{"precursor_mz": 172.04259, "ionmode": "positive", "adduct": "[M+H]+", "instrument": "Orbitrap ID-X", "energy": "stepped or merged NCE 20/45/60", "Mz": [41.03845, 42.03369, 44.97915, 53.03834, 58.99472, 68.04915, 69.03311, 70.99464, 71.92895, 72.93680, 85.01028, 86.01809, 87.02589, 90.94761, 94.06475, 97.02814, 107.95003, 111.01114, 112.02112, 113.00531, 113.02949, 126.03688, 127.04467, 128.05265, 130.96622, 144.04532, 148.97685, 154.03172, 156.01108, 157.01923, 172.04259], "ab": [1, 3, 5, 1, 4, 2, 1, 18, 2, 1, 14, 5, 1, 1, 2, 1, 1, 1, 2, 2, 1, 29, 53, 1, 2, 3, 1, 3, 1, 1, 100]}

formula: C7H9NO2S
smiles: Cc1nc(C)c(CC(=O)O)s1
